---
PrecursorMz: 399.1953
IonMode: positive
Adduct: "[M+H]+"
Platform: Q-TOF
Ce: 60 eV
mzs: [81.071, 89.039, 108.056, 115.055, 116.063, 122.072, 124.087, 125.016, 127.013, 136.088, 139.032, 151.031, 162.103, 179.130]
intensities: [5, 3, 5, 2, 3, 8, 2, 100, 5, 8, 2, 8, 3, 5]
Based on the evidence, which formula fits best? C22H27ClN4O. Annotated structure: C1CN(c2cccnn2)CCCN1C(=O)C1(c2cccc(Cl)c2)CCCCC1.
